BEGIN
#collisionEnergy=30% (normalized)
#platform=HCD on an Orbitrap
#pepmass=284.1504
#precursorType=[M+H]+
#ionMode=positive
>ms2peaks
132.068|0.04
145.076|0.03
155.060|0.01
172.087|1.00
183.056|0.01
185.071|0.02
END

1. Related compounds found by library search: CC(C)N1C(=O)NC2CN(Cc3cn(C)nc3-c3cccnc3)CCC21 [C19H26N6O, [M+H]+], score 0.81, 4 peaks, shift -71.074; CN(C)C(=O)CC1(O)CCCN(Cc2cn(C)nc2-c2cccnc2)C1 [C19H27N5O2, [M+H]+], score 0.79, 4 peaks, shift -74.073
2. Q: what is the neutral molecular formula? C15H17N5O
3. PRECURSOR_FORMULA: C15H18N5O+
4. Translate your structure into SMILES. CC(C)c1noc(CNc2ccccc2-n2cccn2)n1
